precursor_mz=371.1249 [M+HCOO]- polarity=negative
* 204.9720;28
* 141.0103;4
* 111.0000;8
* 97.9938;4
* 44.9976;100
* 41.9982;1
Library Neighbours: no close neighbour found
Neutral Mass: 326.1267
Candidate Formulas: C18H18N2O4 (+0.1 ppm), C18H24ClFS (-1.3 ppm), C15H22ClF3O2 (+2.0 ppm), C19H19FN2S (+4.3 ppm), C15H25ClF2OS (-4.8 ppm); 28 CHNOPSFCl formulas within 5 ppm
Formula: C18H18N2O4
Instrument: Orbitrap ID-X
Collision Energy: NCE 60
